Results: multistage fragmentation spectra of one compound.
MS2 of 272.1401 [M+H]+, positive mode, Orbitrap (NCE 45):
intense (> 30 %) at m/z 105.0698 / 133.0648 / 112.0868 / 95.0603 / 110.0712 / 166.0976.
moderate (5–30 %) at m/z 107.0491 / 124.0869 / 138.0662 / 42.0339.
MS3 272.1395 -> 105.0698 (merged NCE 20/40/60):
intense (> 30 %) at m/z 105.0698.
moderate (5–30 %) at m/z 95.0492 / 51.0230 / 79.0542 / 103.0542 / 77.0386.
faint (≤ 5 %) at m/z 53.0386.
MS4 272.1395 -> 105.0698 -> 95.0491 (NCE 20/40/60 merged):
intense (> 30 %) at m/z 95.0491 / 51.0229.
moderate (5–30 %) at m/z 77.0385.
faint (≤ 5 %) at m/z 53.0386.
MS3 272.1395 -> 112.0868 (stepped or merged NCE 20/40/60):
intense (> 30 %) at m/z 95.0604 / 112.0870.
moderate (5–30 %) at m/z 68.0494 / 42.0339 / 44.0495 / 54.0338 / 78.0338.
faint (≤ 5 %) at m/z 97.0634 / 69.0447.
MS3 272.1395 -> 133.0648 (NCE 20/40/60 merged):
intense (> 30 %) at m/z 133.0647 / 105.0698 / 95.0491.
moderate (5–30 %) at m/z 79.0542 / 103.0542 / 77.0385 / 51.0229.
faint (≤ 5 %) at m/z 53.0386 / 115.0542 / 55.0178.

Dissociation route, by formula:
C15H18N3O2+ -(C7H9N3O2)-> C8H9+
C15H18N3O2+ -(C10H8O2)-> C5H10N3+
C15H18N3O2+ -(C6H9N3O)-> C9H9O+
Formula	C15H17N3O2
Smiles	Cc1n[nH]c(C)c1NC(=O)C1COc2ccccc2C1
